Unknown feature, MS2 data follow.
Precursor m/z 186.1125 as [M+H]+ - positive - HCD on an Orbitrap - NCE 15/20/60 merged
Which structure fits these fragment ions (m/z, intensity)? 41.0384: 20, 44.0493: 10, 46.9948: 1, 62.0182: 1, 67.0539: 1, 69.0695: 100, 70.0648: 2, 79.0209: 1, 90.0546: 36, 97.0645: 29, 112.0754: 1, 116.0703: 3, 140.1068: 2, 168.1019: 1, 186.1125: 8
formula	C9H15NO3
smiles	CC(NC(=O)C1CCCC1)C(=O)O
